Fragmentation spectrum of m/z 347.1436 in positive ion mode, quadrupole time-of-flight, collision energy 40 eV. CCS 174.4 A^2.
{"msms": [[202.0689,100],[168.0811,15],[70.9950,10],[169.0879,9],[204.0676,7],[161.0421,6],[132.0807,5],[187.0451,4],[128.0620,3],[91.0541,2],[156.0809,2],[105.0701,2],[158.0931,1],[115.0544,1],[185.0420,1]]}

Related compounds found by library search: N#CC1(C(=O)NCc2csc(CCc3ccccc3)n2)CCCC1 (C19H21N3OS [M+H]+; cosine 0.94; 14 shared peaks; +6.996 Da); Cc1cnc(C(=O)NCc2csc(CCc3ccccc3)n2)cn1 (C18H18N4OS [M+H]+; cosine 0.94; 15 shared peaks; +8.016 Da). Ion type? [M+H]+. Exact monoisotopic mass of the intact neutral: 346.1351. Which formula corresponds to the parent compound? C18H22N2O3S. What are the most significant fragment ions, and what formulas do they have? 202.0689 C12H12NS+; 187.0451 C11H9NS+. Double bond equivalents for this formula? 9. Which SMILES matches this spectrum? COC(=O)C1CN(Cc2csc(CCc3ccccc3)n2)CCO1.
